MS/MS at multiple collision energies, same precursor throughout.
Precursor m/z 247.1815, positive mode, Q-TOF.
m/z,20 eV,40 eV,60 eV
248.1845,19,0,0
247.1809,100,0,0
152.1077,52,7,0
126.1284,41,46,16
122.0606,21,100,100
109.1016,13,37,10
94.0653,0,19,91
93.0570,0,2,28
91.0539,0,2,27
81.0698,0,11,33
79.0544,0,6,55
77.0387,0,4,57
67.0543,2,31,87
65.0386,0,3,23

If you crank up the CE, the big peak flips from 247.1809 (C15H23N2O+) to 122.0606 (C7H8NO+).
Adduct: [M+H]+
Fragments: 152.1077 C9H14NO+; 126.1284 C8H16N+; 122.0606 C7H8NO+; 109.1016 C8H13+; 94.0653 C6H8N+; 93.0570 C6H7N+; 91.0539 C7H7+; 81.0698 C6H9+
Formula: C15H22N2O
Smiles: Cc1cc(C)c(C(=O)N2CC3CCCCC3C2)[nH]1
Name: 2-(3,5-dimethyl-1H-pyrrole-2-carbonyl)-octahydro-1H-isoindole
